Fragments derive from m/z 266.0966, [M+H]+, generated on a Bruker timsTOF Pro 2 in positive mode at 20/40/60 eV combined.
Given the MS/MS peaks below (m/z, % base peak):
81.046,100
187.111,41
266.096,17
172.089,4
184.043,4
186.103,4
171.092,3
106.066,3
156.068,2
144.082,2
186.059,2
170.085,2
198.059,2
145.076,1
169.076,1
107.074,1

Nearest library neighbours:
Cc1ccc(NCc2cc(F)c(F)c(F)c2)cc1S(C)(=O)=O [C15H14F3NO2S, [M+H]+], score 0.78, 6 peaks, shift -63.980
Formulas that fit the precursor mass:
C9H13F6NO (-3.1 ppm), C12H15N3O2S (+3.1 ppm), C11H17ClFNO3 (+4.6 ppm), C7H16ClN7S (+6.3 ppm); 24 CHNOPSFCl formulas within 10 ppm
MolecularFormula:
C12H15N3O2S
What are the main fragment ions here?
187.111 C11H13N3+, 184.043 C8H10NO2S+, 81.046 C4H5N2+
Can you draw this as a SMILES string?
Cc1ccc(NCc2cc[nH]n2)cc1S(C)(=O)=O
